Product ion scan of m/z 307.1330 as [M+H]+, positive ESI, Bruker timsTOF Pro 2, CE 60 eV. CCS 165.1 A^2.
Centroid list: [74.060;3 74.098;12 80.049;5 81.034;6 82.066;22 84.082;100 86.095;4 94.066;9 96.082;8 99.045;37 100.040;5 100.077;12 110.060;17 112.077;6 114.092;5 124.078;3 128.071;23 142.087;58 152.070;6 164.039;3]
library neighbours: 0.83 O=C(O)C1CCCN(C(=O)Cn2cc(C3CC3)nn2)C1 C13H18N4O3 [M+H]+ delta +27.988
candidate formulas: C12H22N2O5S (+2.6 ppm), C15H19ClN4O (+3.2 ppm), C9H21ClF2N4O3 (-4.3 ppm), C13H15FN6O2 (+5.5 ppm), C10H16F6N4 (-7.2 ppm); 43 CHNOPSFCl formulas within 10 ppm
formula: C12H22N2O5S
smiles: CCN(CC)S(=O)(=O)CC(=O)N1CCCC(C(=O)O)C1
